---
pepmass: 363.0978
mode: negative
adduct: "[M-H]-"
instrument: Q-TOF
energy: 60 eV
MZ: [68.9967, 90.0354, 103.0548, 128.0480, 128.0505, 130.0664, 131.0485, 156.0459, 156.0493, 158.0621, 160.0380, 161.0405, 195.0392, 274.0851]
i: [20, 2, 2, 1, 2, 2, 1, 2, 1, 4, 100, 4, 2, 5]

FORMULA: C18H15F3N2O3
SMILES: c1cc(C(=O)N2Cc3ccccc3CC2C(=O)O)c(C)nc1C(F)(F)F
